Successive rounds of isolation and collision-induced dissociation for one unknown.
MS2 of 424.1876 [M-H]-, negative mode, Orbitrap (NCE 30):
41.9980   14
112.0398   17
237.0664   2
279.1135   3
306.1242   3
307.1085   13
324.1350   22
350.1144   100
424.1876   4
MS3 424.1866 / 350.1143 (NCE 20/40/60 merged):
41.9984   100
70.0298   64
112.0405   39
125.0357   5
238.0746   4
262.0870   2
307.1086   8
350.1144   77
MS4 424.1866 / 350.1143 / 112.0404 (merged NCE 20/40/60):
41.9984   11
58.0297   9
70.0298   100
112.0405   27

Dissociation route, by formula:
C23H26N3O5-, minus C4H10O gives C19H16N3O4-, minus C14H10N2O2 gives C5H6NO2-
Formula	C23H27N3O5
Smiles	CC(C)(C)OC(=O)NCCCC#Cc1cccc2c1CN(C1CCC(=O)NC1=O)C2=O
